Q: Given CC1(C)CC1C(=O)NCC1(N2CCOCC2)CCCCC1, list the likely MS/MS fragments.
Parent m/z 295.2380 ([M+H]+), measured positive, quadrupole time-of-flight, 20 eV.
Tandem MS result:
295.2381 <0.93> C17H31N2O2+
208.1701 <1.00> C13H22NO+
112.1130 <0.07> C7H14N+
97.0654 <0.09> C6H9O+
88.0761 <0.06> C4H10NO+
